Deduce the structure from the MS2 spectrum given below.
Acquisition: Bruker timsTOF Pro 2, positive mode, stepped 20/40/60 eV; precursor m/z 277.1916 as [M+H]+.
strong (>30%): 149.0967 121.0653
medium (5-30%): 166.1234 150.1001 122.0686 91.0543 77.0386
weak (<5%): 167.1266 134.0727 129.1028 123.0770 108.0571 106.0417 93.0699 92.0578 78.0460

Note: [M+H]+ assumed; M = 277.1916 - 1.0073 = 276.1843 Da.
There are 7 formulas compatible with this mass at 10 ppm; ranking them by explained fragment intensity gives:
C16H24N2O2 +2.0 ppm, 87%
C9H21FN8O +7.6 ppm, 39%
C13H25FN2O3 -2.2 ppm, 2%
Scoring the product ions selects C16H24N2O2 (mass error +2.0 ppm, RDBE 6).
Fragment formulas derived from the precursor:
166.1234 C10H16NO+, loss of C6H9NO
149.0967 C10H13O+, loss of C6H12N2O
121.0653 C8H9O+, loss of C8H16N2O
91.0543 C7H7+, loss of C9H18N2O2; benzyl/tropylium
77.0386 C6H5+, loss of C10H20N2O2; phenyl
Cleaved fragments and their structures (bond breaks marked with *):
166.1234 *NC(C)Cc1cccc(OC)c1
149.0967 *C(C)Cc1cccc(OC)c1
121.0653 *Cc1cccc(OC)c1
91.0543 *Cc1cccc(*)c1
Answer: C16H24N2O2, COc1cccc(CC(C)NC(=O)NC2CC(C)C2)c1
